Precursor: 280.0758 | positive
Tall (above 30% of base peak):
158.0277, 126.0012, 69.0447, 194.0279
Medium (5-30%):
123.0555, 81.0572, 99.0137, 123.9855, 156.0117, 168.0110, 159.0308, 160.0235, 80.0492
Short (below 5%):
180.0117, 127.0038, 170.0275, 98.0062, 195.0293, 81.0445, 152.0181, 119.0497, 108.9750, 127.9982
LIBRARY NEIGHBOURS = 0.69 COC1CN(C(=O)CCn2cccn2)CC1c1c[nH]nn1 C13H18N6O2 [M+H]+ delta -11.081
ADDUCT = [M+H]+
FORMULA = C12H13N3O3S
SMILES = COC(=O)c1csc(NC(=O)CCn2cccn2)c1
INSTRUMENT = Bruker timsTOF Pro 2
COLLISION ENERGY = 40 eV
CCS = 166.0
